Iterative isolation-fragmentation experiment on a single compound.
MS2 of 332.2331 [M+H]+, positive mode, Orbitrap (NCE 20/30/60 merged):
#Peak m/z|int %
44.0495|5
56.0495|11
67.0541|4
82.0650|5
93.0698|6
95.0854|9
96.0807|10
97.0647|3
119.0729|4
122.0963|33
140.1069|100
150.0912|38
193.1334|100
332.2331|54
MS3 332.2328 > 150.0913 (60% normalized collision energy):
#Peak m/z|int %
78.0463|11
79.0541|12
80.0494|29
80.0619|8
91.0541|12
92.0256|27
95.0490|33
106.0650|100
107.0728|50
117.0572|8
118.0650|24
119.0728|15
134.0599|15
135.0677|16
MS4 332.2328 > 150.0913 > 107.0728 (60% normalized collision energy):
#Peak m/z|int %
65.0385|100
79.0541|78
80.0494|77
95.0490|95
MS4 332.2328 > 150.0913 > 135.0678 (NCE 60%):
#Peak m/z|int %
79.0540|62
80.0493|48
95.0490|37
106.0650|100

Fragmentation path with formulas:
C19H30N3O2+ -(C10H18N2O)-> C9H12NO+ -(C2H3O)-> C7H9N+
C19H30N3O2+ -(C10H18N2O)-> C9H12NO+ -(CH3)-> C8H9NO+
Formula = C19H29N3O2
Smiles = C(CC1CCNCC1)C(=O)N1CCN(c2cccc(OC)c2)CC1
